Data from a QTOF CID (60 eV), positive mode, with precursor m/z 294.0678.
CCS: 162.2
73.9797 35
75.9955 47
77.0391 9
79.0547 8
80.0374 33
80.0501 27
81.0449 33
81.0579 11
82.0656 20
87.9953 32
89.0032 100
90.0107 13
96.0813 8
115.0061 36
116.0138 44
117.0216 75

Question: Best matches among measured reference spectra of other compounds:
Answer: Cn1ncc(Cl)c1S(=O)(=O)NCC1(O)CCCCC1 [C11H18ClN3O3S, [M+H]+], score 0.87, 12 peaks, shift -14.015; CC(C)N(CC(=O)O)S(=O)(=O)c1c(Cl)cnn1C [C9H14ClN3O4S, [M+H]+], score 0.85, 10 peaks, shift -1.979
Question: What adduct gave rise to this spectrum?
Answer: [M+H]+
Question: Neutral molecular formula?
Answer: C10H16ClN3O3S
Question: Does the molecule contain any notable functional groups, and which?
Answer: alcohol; sulfonamide; pyrrolidine; pyrazole; aryl chloride
Question: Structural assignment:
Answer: Cn1ncc(Cl)c1S(=O)(=O)N1CC(O)C(C)(C)C1
